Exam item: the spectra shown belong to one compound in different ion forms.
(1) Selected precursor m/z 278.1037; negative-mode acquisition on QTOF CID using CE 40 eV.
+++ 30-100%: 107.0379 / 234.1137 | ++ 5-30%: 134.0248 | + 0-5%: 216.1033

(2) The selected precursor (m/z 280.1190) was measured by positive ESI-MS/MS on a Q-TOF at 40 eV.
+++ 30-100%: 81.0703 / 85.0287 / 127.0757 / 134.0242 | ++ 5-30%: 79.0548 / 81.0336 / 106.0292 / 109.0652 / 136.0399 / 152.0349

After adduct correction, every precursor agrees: 279.1110 from 278.1037 as [M-H]-; 279.1117 from 280.1190 as [M+H]+.
- Molecular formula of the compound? C14H17NO5
- Write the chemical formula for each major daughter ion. from the [M+H]+ precursor, 136.0399 C7H6NO2+; 134.0242 C7H4NO2+; 127.0757 C7H11O2+; 85.0287 C4H5O2+; 81.0703 C6H9+
- SMILES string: O=C(CCC1CCCO1)Nc1ccc(O)c(C(=O)O)c1
